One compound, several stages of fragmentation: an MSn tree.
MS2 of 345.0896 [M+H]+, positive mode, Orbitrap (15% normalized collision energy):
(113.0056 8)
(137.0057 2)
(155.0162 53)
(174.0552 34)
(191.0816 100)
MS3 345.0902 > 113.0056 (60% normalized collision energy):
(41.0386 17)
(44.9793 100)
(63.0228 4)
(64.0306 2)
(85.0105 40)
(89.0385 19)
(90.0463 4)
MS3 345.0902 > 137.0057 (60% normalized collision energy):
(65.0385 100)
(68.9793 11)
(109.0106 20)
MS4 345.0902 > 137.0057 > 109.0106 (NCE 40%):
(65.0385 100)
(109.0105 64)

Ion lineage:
C17H17N2O4S+ -(C10H12N2O3)-> C7H5OS+ -(CO)-> C6H5S+
Question: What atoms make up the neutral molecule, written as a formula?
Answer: C17H16N2O4S
Question: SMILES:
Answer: O=C(O)CC(NC(=O)c1ccc2c(c1)CCC(=O)N2)c1cccs1
